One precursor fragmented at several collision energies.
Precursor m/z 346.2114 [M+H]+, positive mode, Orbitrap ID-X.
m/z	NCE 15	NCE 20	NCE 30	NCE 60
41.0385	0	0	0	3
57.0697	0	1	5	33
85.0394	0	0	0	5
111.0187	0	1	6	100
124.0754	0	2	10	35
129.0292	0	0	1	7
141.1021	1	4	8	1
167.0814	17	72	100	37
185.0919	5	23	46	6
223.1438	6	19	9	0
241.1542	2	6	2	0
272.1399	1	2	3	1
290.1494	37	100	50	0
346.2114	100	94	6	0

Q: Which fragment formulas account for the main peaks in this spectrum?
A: 290.1494 C15H20N3O3+, 223.1438 C12H19N2O2+, 167.0814 C8H11N2O2+, 124.0754 C7H10NO+, 57.0697 C4H9+
Q: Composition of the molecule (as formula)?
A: C19H27N3O3
Q: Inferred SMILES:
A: COc1cccc(NC(=O)c2cn(CC(C)C)nc2OCC(C)C)c1
